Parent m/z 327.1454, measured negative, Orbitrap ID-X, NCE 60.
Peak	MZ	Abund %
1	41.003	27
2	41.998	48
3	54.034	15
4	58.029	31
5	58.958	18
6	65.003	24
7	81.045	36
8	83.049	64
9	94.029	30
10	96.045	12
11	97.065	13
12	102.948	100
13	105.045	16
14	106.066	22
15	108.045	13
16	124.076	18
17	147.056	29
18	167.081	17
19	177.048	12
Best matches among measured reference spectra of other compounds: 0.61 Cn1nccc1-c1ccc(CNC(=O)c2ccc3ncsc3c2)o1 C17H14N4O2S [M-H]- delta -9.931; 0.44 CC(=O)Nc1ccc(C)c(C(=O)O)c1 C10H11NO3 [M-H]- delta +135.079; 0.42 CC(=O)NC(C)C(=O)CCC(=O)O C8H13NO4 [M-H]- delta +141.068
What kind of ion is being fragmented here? [M-H]-
What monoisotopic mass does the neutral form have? 328.1535
Give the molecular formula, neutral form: C17H20N4O3
Identify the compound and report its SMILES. n1(C)nccc1-c1ccc(CNC(=O)CCc2c(C)noc2C)o1
